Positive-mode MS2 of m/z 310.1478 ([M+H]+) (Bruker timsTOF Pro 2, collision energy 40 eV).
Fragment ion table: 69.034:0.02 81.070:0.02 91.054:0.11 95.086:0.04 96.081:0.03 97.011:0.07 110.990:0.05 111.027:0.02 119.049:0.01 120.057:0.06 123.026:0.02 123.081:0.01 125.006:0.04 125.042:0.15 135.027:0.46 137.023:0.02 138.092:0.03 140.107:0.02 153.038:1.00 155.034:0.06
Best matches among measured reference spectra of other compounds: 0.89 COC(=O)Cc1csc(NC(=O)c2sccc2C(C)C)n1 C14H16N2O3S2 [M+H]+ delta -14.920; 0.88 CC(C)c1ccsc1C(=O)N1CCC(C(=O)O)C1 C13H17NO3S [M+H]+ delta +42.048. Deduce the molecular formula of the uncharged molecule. C16H23NO3S. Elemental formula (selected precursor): C16H24NO3S+. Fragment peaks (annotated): 153.038 C8H9OS+, 135.027 C8H7S+, 125.042 C7H9S+. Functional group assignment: carboxylic acid; amide; piperidine; thiophene. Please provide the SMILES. CC(C)c1ccsc1C(=O)N1CCCC(CCC(=O)O)C1.
